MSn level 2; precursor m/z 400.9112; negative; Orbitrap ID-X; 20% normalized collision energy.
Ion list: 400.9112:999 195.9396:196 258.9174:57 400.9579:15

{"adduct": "[M-H]-", "neutral_mass": "401.9189", "precursor_ion": "C12H7BrClN4O3S-", "formula": "C12H8BrClN4O3S", "rdbe": "10", "groups": "amide, nitrile, sulfonamide, benzene ring, pyrazole, aryl chloride, aryl bromide", "smiles": "N#Cc1cc(Br)cc(S(=O)(=O)NC(=O)Cn2cc(Cl)cn2)c1"}
